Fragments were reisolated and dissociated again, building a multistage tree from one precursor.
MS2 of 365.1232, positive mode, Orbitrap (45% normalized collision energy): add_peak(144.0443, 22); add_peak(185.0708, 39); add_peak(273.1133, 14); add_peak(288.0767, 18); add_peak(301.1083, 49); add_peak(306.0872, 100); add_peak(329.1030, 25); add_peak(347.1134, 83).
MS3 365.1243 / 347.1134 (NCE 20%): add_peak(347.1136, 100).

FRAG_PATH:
C19H17N4O4+, minus H2O gives C19H15N4O3+
ADDUCT: [M+H]+
FORMULA: C19H16N4O4
SMILES: Cc1cc(Nc2ccccc2C(=O)O)nc(Nc2cccc(C(=O)O)c2)n1
